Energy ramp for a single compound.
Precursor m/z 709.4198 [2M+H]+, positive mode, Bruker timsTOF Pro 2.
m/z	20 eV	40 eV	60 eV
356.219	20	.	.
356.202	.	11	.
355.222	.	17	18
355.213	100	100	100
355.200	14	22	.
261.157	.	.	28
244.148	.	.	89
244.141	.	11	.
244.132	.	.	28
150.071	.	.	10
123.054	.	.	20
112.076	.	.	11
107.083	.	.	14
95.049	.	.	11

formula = C20H26N4O2
smiles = C=Cn1nccc1C(=O)N1CCC2CCC(NC(=O)C34CC(C3)C4)C1C2
